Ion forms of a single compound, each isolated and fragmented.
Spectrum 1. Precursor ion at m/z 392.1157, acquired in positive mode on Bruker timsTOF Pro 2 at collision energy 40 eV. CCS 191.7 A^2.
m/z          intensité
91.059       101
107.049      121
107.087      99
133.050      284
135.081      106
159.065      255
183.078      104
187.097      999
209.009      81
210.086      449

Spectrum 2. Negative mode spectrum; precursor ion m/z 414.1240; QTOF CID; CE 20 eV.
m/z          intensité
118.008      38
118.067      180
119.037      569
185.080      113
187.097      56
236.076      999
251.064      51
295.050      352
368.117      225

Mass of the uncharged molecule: 369.1265 from 392.1157 as [M+Na]+, 369.1258 from 414.1240 as [M+HCOO]-.
Q: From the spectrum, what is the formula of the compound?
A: C18H19N5O2S
Q: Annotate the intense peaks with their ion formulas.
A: from the [M+HCOO]- precursor, 368.117 C18H18N5O2S-; 236.076 C12H14NO2S-; 119.037 C5H3N4-; 118.067 C8H8N-
Q: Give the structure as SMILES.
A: c1cc(C#N)nnc1N1CCCC(S(=O)(=O)N2CCc3ccccc32)C1
